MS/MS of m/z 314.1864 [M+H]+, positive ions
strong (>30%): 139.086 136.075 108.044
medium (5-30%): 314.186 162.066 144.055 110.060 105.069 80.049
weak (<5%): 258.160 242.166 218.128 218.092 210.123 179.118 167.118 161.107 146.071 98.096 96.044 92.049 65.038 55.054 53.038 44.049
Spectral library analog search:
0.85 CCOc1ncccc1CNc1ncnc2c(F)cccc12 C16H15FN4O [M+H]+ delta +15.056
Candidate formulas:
C18H23N3O2 (+0.3 ppm), C8H21F2N9O2 (+1.6 ppm), C16H28NO3P (-5.0 ppm); 13 CHNOPSFCl formulas within 5 ppm
Deduce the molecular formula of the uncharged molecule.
C18H23N3O2
Identify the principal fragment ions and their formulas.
139.086 C7H11N2O+; 136.075 C8H10NO+; 108.044 C6H6NO+
Substructures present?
urea, benzene ring, pyridine
Which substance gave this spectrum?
3-[(2-ETHOXYPYRIDIN-3-YL)METHYL]-3-METHYL-1-(2-PHENYLETHYL)UREA
What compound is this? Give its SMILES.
CCOc1ncccc1CN(C)C(=O)NCCc1ccccc1
Instrument:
Orbitrap ID-X
Energy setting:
stepped or merged NCE 20/30/45/60
